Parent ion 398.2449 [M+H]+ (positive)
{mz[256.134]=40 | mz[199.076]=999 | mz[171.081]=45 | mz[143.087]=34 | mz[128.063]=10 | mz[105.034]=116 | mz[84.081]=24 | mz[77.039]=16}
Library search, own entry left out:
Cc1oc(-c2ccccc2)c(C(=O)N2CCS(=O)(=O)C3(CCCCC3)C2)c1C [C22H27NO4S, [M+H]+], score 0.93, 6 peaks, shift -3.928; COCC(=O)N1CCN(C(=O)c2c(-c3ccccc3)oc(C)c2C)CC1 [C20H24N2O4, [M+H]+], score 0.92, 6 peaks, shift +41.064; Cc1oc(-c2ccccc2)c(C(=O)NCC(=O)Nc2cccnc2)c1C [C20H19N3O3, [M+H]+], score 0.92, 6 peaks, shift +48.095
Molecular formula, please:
C23H31N3O3
Annotated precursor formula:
C23H32N3O3+
Unsaturation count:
10
Enter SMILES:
Cc1oc(-c2ccccc2)c(C(=O)NCCCN2CCCC2C(=O)N(C)C)c1C
MS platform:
Bruker timsTOF Pro 2
Collision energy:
60 eV
CCS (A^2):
201.0
